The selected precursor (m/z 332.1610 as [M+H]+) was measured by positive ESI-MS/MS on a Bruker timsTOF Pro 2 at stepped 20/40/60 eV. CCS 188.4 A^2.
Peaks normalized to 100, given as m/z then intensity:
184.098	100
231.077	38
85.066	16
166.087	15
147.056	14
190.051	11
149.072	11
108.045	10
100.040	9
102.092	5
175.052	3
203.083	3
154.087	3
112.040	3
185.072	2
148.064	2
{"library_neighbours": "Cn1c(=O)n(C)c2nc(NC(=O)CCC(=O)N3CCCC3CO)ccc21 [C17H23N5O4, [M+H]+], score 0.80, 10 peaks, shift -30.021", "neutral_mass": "331.1532", "formula": "C17H21N3O4", "precursor_ion": "C17H22N3O4+", "smiles": "c1cc2oc(C)nc2cc1NC(=O)CCC(=O)NCC1CCCO1"}
